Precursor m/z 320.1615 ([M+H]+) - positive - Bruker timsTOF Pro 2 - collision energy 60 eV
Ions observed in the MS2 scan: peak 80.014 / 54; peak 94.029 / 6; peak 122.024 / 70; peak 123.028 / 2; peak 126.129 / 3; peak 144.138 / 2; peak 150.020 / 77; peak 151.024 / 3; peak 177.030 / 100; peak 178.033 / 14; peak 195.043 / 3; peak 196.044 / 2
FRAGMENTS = 177.030 C8H5N2O3+
FORMULA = C16H21N3O4
GROUPS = amide, alcohol, pyrrolidine, furan, pyrimidine
SMILES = CCCC1(CO)CCN(C(=O)c2c(C)oc3nc[nH]c(=O)c23)C1
